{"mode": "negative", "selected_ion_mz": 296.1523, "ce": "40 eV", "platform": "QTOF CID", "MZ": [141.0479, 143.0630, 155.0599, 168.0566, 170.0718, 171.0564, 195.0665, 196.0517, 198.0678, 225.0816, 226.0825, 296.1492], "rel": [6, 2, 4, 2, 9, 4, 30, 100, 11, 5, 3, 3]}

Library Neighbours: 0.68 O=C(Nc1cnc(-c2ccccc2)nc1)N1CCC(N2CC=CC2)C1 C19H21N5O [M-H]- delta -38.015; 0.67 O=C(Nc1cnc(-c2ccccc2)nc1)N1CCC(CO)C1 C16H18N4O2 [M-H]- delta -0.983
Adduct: [M-H]-
Neutral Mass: 297.1590
Formula: C16H19N5O
Fragments: 198.0678 C11H8N3O-; 196.0517 C11H6N3O-; 195.0665 C11H7N4-
Smiles: CN(C)C1CN(C(=O)Nc2cnc(-c3ccccc3)nc2)C1
Name: 3-(dimethylamino)-N-(2-phenylpyrimidin-5-yl)azetidine-1-carboxamide
